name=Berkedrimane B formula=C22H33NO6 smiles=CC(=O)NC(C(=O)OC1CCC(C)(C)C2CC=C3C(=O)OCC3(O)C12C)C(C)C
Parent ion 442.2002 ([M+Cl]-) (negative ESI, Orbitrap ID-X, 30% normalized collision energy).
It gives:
140.071[100](C7H10NO2-) 265.143[44](C15H21O4-) 247.132[15](C15H19O3-) 158.082[14](C7H12NO3-) 388.211[6](C22H30NO5-) 147.045[4](C9H7O2-)
